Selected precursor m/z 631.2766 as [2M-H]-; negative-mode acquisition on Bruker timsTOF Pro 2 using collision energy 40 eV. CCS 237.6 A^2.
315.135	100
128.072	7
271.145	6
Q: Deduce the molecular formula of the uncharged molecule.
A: C17H20N2O4
Q: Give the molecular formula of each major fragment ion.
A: 315.135 C17H19N2O4-, 271.145 C16H19N2O2-, 128.072 C6H10NO2-
Q: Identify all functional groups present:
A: carboxylic acid; amide; lactam; benzene ring; piperidine
Q: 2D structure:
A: c12ccccc1N(CC(=O)N1CCCC(C(=O)O)C1)C(=O)CC2
